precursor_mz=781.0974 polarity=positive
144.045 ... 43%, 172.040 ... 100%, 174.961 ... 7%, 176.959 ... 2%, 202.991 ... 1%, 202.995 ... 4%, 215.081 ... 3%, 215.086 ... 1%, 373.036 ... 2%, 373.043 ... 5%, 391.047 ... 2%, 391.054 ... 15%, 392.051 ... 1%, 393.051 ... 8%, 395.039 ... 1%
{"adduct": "[2M+H]+", "neutral_mass": "390.0441", "formula": "C18H15ClN2O4S", "fragments": "174.961 C6H4ClO2S+; 144.045 C9H6NO+", "groups": "amide; sulfone; benzene ring; pyridine; aryl chloride", "smiles": "O=C(NCCS(=O)(=O)c1ccc(Cl)cc1)c1cc2ccccc2c(=O)[nH]1", "instrument": "Bruker timsTOF Pro 2", "collision_energy": "60 eV", "ccs": "254.8"}
